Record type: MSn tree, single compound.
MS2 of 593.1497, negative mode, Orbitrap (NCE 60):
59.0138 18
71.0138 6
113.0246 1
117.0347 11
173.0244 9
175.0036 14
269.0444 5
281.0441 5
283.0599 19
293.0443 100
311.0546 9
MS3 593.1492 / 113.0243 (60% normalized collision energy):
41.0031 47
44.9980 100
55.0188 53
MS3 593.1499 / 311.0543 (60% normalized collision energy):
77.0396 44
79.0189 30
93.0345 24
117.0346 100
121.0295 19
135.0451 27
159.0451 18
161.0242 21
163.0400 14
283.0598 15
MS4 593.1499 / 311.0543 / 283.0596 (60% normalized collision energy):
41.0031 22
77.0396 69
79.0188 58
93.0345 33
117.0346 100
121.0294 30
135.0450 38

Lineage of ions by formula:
C27H29O15-, minus C22H24O12 gives C5H5O3-
C27H29O15-, minus C10H18O9 gives C17H11O6-, minus CO gives C16H11O5-
adduct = [M-H]-
formula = C27H30O15
class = Flavonoids / Flavonoid glycosides
np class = Shikimates and Phenylpropanoids; Flavonoids; Flavones
smiles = O=c1cc(-c2ccc(O)cc2)oc2c(C3OC(CO)C(O)C(O)C3OC3OC(CO)C(O)C(O)C3O)c(O)cc(O)c12
reported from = Cannabis sativa, Trollius ledebouri and others
